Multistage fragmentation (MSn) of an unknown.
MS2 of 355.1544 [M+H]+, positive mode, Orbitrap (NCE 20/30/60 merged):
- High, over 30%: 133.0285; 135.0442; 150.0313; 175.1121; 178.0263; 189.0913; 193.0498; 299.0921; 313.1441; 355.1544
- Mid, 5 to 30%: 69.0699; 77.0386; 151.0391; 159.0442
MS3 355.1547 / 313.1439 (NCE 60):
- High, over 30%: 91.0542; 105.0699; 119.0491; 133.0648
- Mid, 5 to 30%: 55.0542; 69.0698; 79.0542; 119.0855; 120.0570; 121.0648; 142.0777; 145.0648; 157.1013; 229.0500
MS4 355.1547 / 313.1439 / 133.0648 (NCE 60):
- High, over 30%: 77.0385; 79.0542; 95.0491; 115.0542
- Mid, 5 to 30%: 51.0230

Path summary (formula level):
C21H23O5+, minus C2H2O gives C19H21O4+, minus C10H12O3 gives C9H9O+
What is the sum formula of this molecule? C21H22O5. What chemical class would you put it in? Linear 1,3-diarylpropanoids / Chalcones and dihydrochalcones. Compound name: Licochalcone D. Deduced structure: COc1c(C=CC(=O)c2ccc(O)c(CC=C(C)C)c2)ccc(O)c1O. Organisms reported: Glycyrrhiza inflata.
